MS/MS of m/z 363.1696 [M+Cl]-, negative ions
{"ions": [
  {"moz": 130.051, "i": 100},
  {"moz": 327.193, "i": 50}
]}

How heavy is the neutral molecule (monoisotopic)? 328.1998. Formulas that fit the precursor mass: C12H24F4N6 (+1.0 ppm), C16H28N2O5 (+1.1 ppm), C19H33ClS (+3.2 ppm), C19H27F3O (-3.7 ppm), C11H29ClN6O3 (+3.8 ppm); 13 CHNOPSFCl formulas within 5 ppm. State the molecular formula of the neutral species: C16H28N2O5. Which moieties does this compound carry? carboxylic acid; urea; morpholine. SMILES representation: CCCCOC1CC(NC(=O)N2CCOC(C(=O)O)C2)C1(C)C. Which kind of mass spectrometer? Orbitrap ID-X, MSn scans merged into one pseudo-MS2. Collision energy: NCE 15/20/40/60 merged.
